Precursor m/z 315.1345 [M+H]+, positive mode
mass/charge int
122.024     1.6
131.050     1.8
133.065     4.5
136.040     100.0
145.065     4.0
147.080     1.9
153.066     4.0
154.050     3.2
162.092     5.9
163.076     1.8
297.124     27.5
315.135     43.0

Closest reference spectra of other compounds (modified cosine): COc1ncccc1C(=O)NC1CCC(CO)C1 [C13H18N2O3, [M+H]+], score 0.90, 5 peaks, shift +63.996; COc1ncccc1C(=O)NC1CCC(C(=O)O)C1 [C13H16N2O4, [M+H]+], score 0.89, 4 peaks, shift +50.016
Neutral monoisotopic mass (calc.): 314.1267
Q: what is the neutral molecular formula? C17H18N2O4
In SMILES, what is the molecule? COc1ncccc1C(=O)NC1(CO)COc2ccccc2C1
Instrument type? Bruker timsTOF Pro 2
Energy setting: 20 eV
